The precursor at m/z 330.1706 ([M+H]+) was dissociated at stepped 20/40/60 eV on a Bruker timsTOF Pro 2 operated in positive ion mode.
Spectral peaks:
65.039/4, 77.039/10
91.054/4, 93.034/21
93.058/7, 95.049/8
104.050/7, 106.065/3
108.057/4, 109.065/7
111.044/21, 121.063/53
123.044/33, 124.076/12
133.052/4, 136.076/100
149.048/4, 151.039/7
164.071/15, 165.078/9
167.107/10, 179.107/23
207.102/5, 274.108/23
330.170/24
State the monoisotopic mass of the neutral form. 329.1627. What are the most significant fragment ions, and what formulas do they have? 179.107 C11H15O2+; 136.076 C8H10NO+; 123.044 C7H7O2+. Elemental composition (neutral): C19H23NO4. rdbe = 9. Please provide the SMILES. COc1ccc(NC(=O)COc2cccc(OCC(C)C)c2)cc1.
